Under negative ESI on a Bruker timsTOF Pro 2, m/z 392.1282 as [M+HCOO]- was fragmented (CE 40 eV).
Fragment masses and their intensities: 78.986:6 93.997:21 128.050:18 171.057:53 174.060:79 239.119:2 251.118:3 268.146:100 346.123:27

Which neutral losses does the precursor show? CH2O2 (formic acid from the adduct) to 346.123
Identify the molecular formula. C17H21N3O3S
Structure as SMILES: CS(=O)(=O)N1CCC(CNC(=O)c2ccc3ncccc3c2)CC1
